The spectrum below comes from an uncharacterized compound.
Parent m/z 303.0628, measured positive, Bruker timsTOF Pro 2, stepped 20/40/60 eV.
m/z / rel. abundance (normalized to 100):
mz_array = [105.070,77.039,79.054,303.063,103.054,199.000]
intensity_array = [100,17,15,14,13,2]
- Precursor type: [M+H]+
- Provide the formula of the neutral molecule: C15H14N2OS2
- Structure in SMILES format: Cn1c(SCCc2ccccc2)nc2ccsc2c1=O
